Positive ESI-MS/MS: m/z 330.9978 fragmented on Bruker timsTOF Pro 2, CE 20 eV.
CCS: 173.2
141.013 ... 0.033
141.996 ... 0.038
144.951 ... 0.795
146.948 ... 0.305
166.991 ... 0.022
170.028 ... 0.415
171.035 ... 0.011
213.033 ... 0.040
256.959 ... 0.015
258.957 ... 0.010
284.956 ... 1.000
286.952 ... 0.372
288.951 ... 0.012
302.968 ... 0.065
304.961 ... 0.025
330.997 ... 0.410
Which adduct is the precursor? [M+H]+. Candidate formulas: C18F6 (+0.3 ppm), C12H11ClN2O3S2 (+1.7 ppm), C9H4ClFN6O5 (-3.2 ppm); 114 CHNOPSFCl formulas within 10 ppm. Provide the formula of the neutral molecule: C12H11ClN2O3S2. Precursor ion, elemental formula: C12H12ClN2O3S2+. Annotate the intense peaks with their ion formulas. 302.968 C10H8ClN2O3S2+; 284.956 C10H6ClN2O2S2+; 213.033 C8H9N2O3S+; 170.028 C7H8NO2S+; 144.951 C5H2ClOS+. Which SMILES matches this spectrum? N(Cc1nc(C(=O)OCC)cs1)C(=O)c1ccc(Cl)s1. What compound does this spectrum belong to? ethyl 2-{[(5-chlorothiophen-2-yl)formamido]methyl}-1,3-thiazole-4-carboxylate.
